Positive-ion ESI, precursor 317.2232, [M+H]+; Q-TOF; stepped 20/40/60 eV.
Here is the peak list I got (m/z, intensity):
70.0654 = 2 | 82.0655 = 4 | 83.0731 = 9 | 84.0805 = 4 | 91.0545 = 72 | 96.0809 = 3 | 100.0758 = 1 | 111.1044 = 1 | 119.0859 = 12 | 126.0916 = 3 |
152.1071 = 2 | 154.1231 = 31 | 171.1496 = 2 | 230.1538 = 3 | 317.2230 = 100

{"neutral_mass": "316.2151", "precursor_ion": "C19H29N2O2+", "formula": "C19H28N2O2", "smiles": "CCC(C(=O)NC1CCN(C2CCOC2)CC1)c1ccccc1", "name": "N-[1-(oxolan-3-yl)piperidin-4-yl]-2-phenylbutanamide"}
